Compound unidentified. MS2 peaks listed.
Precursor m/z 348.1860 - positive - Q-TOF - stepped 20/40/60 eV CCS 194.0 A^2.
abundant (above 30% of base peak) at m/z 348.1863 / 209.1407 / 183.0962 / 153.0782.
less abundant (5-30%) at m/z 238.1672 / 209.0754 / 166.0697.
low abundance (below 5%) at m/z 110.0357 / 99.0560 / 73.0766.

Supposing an [M+H]+ ion, M works out to 348.1860 - 1.0073 = 347.1787 Da.
Of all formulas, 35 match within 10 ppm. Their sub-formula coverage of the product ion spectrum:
C14H26FN5O2S -1.2 ppm, 100%
C17H25N5OS +2.1 ppm, 100%
C15H30N3O2PS -2.6 ppm, 100%
C13H25N5O6 -5.1 ppm, 100%
C14H21N9O2 -8.9 ppm, 100%
Fragment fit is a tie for C17H25N5OS and C13H25N5O6. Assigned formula C17H25N5OS (+2.1 ppm, RDBE 8).
Sub-formulas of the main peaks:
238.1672 C11H20N5O+, loss of C6H6S
209.1407 C10H17N4O+, loss of C7H9NS
183.0962 C9H15N2S+, loss of C8H11N3O
166.0697 C9H12NS+, loss of C8H14N4O
153.0782 C6H9N4O+, loss of C11H17NS
Candidate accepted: CC(C)(C)n1cc(NC(=O)NCCN2CCc3sccc3C2)cn1, C17H25N5OS.
